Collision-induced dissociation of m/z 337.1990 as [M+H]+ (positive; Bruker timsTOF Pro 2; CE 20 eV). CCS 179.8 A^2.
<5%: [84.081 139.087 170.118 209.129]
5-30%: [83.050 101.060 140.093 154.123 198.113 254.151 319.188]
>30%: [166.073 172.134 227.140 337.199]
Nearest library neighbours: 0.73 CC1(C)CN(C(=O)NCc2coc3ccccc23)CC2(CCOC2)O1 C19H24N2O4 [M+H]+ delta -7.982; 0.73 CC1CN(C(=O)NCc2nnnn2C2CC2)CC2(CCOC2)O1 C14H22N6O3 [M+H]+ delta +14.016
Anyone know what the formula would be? C15H24N6O3
Major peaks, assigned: 319.188 C15H23N6O2+; 227.140 C11H19N2O3+; 198.113 C10H16NO3+; 172.134 C9H18NO2+; 166.073 C6H8N5O+; 154.123 C9H16NO+; 140.093 C5H10N5+; 83.050 C5H7O+
Structure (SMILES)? C1(n2nnnc2CNC(=O)N2CC(C)(C)OC3(CCOC3)C2)CC1
